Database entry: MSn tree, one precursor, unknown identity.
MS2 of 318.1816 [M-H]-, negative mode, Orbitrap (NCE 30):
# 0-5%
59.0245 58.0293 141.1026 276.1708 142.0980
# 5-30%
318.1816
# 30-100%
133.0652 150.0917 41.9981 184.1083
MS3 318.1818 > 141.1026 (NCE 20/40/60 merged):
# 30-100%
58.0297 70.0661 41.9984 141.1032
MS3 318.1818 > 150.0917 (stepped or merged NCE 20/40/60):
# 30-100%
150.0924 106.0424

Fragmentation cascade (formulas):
C17H24N3O3- -(C10H11NO2)-> C7H13N2O-
C17H24N3O3- -(C8H12N2O2)-> C9H12NO-
FORMULA	C17H25N3O3
SMILES	CC(=O)N1CCC(NC(=O)NC(C)Cc2ccc(O)cc2)CC1
